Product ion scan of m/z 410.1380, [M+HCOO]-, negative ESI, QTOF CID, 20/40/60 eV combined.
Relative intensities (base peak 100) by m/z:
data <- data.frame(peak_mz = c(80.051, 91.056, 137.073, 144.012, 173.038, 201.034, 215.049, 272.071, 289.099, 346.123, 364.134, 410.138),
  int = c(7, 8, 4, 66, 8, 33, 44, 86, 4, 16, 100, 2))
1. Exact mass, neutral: 365.1409
2. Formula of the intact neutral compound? C17H23N3O4S
3. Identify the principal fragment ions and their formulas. 364.134 C17H22N3O4S-; 272.071 C10H14N3O4S-; 144.012 C5H6NO2S-
4. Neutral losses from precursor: CH2O2 (formic acid from the adduct) to 364.134
5. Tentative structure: CNC(=O)c1cc(S(=O)(=O)N(C)CC(O)Cc2ccccc2)cn1C
